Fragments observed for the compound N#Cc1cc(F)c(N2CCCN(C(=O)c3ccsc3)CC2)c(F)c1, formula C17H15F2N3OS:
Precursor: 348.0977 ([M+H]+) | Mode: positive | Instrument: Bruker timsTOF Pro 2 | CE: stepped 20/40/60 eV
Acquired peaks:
{"mz_array": [110.990, 348.098, 82.995, 112.987],
 "intensity_array": [100, 14, 8, 5]}
